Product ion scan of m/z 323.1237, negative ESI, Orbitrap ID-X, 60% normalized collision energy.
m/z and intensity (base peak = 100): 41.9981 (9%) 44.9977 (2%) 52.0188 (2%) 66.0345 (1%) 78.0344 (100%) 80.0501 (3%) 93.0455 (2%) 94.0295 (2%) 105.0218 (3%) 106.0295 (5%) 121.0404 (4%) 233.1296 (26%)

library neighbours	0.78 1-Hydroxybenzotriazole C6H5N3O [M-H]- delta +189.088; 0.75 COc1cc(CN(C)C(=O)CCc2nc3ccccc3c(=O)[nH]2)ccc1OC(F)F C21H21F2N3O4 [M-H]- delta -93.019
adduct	[M+HCOO]-
candidate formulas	C9H19ClN6O2 (-1.1 ppm), C12H20F2N2OS (-3.4 ppm), C14H18N2O4 (-4.2 ppm); 9 CHNOPSFCl formulas within 5 ppm
formula	C14H18N2O4
precursor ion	C15H19N2O6-
groups	carboxylic acid; amide; pyridine
smiles	CC1(C)CC(NC(=O)c2cccc(C(=O)O)n2)CCO1
